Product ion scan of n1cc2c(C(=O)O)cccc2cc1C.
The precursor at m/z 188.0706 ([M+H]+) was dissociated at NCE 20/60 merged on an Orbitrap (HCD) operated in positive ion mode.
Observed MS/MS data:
   ProductMz         Int.        label
      91.054           66
     115.054          209
     117.070           40
     142.065          310      C10H8N+
     143.073           51      C10H9N+
     144.081           99     C10H10N+
     146.060           39      C9H8NO+
     160.076           23    C10H10NO+
     170.060           22     C11H8NO+
     188.071          999   C11H10NO2+
